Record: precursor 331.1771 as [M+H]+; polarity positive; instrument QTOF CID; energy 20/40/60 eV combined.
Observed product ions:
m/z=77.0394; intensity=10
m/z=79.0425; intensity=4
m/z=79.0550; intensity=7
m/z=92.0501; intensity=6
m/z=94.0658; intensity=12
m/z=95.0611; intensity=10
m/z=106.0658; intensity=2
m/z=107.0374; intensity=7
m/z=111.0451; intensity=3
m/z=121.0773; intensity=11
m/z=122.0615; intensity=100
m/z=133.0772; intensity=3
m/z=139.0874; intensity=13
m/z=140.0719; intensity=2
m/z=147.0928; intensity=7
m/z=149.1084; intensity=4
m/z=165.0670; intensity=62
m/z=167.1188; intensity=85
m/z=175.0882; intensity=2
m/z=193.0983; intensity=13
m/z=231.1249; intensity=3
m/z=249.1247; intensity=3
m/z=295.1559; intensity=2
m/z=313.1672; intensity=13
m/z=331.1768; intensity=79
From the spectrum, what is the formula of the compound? C17H22N4O3. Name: (2R,3R)-N-[(6-methoxypyridin-2-yl)methyl]-2-(1-methyl-1H-pyrazol-5-yl)oxane-3-carboxamide. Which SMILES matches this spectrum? COc1cccc(CNC(=O)C2CCCOC2c2ccnn2C)n1.
